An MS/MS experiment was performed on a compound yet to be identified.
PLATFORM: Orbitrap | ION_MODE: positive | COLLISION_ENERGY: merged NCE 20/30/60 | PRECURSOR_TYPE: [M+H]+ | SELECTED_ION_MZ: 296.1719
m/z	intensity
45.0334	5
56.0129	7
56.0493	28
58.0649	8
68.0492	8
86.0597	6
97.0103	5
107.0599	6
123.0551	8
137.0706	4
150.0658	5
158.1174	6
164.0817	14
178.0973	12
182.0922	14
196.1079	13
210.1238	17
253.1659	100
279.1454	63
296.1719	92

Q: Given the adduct [M+H]+, what is the neutral mass? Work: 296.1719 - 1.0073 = 295.1646 Da.
Entry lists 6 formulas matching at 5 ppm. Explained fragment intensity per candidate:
C13H21N5O3 +0.6 ppm, 99%
C13H29NO2S2 +2.2 ppm, 66%
C10H22FN5O4 -3.2 ppm, 70%
C11H26N3O4P -5.0 ppm, 70%
Assigned: C13H21N5O3; ppm error +0.6; rings + double bonds 6.
Key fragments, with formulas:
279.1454 C13H19N4O3+, loss of ammonia (H3N)
253.1659 C12H21N4O2+, loss of isocyanic acid (CHNO)
210.1238 C10H16N3O2+, loss of C3H6N2O
182.0922 C8H12N3O2+, loss of C5H10N2O
56.0493 C3H6N+, loss of C10H16N4O3
Identified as COCc1nc(OC)cc(N2CCCN(C(N)=O)CC2)n1 (molecular formula C13H21N5O3).
